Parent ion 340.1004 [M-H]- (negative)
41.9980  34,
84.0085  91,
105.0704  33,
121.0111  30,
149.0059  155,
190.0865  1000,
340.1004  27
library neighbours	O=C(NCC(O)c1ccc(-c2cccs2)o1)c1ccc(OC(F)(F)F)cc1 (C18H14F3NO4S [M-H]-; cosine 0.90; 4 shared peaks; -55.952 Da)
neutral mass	341.1086
candidate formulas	C13H20N5O2PS (+0.4 ppm), C19H19NO3S (-2.6 ppm), C10H18F2N5O4P (+3.6 ppm); 37 CHNOPSFCl formulas within 5 ppm
formula	C19H19NO3S
diagnostic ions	41.9980 = cyanate
smiles	Cc1ccc(C(=O)NCC(O)c2cc(-c3ccco3)cs2)c(C)c1
instrument	Orbitrap ID-X
collision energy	stepped or merged NCE 15/20/60
